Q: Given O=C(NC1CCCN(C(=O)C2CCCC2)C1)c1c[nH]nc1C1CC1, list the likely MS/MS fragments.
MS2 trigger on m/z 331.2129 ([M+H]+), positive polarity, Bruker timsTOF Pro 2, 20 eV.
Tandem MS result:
x:84.081 RelativeIntensity:18 ann:C5H10N+ | x:107.061 RelativeIntensity:5 ann:C6H7N2+ | x:109.076 RelativeIntensity:5 ann:C6H9N2+ | x:127.087 RelativeIntensity:2 ann:C6H11N2O+ | x:135.056 RelativeIntensity:78 ann:C7H7N2O+ | x:179.154 RelativeIntensity:3 ann:C11H19N2+ | x:180.139 RelativeIntensity:22 ann:C11H18NO+ | x:197.166 RelativeIntensity:54 ann:C11H21N2O+ | x:217.145 RelativeIntensity:3 ann:C12H17N4+ | x:223.145 RelativeIntensity:11 ann:C12H19N2O2+ | x:235.156 RelativeIntensity:100 ann:C12H19N4O+ | x:331.214 RelativeIntensity:90 ann:C18H27N4O2+.
